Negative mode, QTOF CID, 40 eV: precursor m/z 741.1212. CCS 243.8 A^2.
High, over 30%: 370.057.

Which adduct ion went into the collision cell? [2M-H]-. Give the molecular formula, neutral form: C16H15F2NO5S. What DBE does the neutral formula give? 9.
